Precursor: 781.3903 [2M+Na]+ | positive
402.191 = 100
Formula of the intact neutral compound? C21H25N5O2. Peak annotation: 402.191 C21H25N5NaO2+. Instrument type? Bruker timsTOF Pro 2. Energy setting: 20 eV. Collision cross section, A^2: 279.1.
